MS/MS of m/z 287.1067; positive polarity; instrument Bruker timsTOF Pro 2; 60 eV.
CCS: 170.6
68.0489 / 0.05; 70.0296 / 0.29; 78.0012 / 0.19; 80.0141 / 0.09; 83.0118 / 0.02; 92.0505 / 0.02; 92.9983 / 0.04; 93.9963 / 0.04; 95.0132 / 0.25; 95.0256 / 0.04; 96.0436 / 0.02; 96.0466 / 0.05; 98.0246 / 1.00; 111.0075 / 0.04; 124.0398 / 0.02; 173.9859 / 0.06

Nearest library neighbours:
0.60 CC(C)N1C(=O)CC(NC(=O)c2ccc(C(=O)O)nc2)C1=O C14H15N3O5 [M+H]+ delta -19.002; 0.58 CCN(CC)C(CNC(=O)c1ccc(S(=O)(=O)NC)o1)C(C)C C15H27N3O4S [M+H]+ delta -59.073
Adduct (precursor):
[M+H]+
Deduce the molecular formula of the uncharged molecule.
C12H18N2O4S
Give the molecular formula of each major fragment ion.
173.9859 C5H4NO4S+, 95.0132 C5H3O2+, 80.0141 C4H2NO+, 78.0012 CH4NOS+, 68.0489 C4H6N+
Resolved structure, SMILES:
CNS(=O)(=O)c1ccc(C(=O)NCC2(C)CCC2)o1
